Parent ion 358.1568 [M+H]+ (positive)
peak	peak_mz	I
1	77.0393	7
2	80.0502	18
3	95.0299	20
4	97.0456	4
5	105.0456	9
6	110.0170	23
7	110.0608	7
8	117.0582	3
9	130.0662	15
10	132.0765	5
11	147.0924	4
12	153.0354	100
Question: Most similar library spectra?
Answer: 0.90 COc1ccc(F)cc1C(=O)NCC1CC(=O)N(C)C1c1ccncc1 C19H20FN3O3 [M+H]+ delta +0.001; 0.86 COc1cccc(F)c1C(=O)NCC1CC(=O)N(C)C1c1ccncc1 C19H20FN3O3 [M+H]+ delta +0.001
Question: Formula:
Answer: C19H20FN3O3
Question: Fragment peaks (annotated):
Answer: 153.0354 C8H6FO2+, 97.0456 C6H6F+, 95.0299 C6H4F+
Question: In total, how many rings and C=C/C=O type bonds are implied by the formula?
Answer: 11
Question: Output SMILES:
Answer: COc1ccc(C(=O)NCC2CC(=O)N(C)C2c2ccncc2)c(F)c1
Question: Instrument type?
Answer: Bruker timsTOF Pro 2
Question: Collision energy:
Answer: 60 eV
Question: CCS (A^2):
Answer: 192.5
